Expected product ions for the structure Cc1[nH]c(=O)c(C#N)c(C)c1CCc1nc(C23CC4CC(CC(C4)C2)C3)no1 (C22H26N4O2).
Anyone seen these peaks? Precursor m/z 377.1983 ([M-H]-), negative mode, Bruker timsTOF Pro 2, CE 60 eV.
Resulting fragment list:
high (above 30% of base peak): [159.0561 [C9H7N2O-], 160.0640 [C9H8N2O-], 173.0717 [C10H9N2O-], 175.1239 [C11H15N2-]]
mid (5-30%): [171.0557, 188.0455, 217.1342 [C13H17N2O-], 377.1985 [C22H25N4O2-]]
CCS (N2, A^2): 202.5
